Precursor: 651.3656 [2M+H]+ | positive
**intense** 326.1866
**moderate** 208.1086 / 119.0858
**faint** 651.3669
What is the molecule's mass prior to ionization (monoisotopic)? 325.1790
Q: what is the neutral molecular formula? C19H23N3O2
Which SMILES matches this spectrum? CCc1ccc(CNC(=O)NCc2cccc(C(=O)NC)c2)cc1
Instrument: Bruker timsTOF Pro 2
Which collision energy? 20 eV
CCS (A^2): 243.8
